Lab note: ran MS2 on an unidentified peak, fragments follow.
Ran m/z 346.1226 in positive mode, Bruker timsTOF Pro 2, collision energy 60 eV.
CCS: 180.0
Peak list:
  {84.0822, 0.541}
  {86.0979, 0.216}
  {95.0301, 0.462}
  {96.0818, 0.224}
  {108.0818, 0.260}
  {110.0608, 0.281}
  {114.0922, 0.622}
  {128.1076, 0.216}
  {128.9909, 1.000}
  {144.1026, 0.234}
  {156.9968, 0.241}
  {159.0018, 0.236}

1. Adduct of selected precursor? [M+H]+
2. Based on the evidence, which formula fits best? C16H21ClFNO4
3. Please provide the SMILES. COCC1CN(C(=O)COc2ccc(F)cc2Cl)CC(C)(C)O1
